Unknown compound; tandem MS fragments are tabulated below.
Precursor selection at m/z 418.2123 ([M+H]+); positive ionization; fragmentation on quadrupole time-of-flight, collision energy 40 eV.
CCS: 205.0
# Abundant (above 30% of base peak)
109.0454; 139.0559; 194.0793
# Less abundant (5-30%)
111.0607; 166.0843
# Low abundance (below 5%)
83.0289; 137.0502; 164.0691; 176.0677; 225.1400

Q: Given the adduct [M+H]+, what is the neutral mass? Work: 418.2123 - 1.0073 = 417.2050 Da.
With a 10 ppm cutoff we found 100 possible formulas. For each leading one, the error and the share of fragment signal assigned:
C15H25F2N9O3 +0.4 ppm, 100%
C20H27F4N3O2 +2.6 ppm, 100%
C18H24FN9O2 +3.2 ppm, 100%
C22H28FN3O4 -3.3 ppm, 100%
Tie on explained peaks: C20H27F4N3O2 vs C15H25F2N9O3. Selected C20H27F4N3O2 at +2.6 ppm, RDBE 7.
Assigned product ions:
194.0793 C8H11F3NO+, loss of C12H17FN2O
176.0677 C8H9F3N+, loss of C12H19FN2O2
166.0843 C7H11F3N+, loss of C13H17FN2O2
164.0691 C7H9F3N+, loss of C13H19FN2O2
139.0559 C8H8FO+, loss of C12H20F3N3O
111.0607 C7H8F+, loss of C13H20F3N3O2
Substructures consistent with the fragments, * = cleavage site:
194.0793 *C(=O)C1CCN(CC(F)(F)F)CC1
166.0843 *C1CCN(CC(F)(F)F)CC1
164.0691 *C1CCN(CC(F)(F)F)CC1
139.0559 *Cc1cc(F)ccc1OC
Annotation: N1(C(=O)C2CCN(CC(F)(F)F)CC2)CCN(Cc2cc(F)ccc2OC)CC1, C20H27F4N3O2
